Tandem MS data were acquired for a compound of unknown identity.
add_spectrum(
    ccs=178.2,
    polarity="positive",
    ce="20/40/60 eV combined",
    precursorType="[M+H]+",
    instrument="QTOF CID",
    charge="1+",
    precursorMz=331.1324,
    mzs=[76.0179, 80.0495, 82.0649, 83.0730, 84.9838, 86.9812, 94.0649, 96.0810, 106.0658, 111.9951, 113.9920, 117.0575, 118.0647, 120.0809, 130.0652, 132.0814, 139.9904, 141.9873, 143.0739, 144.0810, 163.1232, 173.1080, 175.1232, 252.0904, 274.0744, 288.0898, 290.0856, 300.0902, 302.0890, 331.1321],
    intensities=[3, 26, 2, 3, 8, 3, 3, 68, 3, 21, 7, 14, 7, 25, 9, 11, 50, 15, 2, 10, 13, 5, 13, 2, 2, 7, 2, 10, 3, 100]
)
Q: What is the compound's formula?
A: C17H19ClN4O
Q: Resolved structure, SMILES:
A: CN1CCC(CNC(=O)c2ccncc2Cl)C1c1cccnc1
Q: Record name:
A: 3-chloro-N-{[(2R,3S)-1-methyl-2-(pyridin-3-yl)pyrrolidin-3-yl]methyl}pyridine-4-carboxamide
